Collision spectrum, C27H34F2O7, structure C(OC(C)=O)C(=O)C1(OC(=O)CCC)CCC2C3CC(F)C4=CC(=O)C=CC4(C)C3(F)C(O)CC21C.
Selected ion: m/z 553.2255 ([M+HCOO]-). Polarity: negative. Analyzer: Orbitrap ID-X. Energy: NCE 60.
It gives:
44.9977[1.00], 59.0133[0.30], 87.0445[0.89]
